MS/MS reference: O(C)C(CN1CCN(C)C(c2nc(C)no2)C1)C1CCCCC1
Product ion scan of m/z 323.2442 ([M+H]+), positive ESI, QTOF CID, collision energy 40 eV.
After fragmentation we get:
mz | int %
:--- | :---
95.086 | 9
97.077 | 45
98.085 | 100
111.093 | 19
124.101 | 41
207.187 | 62
224.189 | 9
239.213 | 49
